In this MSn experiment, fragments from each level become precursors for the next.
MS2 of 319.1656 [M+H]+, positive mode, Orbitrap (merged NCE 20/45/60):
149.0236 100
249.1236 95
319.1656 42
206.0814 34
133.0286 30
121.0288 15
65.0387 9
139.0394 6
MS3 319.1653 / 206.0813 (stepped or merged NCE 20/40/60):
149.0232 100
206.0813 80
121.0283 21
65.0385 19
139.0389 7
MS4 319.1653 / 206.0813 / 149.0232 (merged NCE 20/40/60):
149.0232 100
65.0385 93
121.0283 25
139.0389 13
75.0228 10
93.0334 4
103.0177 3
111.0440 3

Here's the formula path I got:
C17H23N2O4+, minus C6H11NO gives C11H12NO3+, minus C3H7N gives C8H5O3+
formula	C17H22N2O4
smiles	CC(C)C(=O)N1CCCN(C(=O)c2cccc(C(=O)O)c2)CC1
name	3-[4-(2-methylpropanoyl)-1,4-diazepane-1-carbonyl]benzoic acid
